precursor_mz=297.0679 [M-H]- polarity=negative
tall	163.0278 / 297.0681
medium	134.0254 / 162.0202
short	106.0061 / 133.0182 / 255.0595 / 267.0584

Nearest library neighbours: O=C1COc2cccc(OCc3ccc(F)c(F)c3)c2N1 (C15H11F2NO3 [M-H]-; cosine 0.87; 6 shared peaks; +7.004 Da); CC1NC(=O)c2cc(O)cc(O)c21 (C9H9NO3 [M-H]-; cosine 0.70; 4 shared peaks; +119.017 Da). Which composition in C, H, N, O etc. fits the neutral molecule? C16H11FN2O3. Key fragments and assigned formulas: 163.0278 C8H5NO3-; 162.0202 C8H4NO3-. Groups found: lactam, nitrile, benzene ring, aryl fluoride. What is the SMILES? N#Cc1cc(COc2cccc3c2NC(=O)CO3)ccc1F. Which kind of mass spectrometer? Bruker timsTOF Pro 2. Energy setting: 20 eV. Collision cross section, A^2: 165.3.
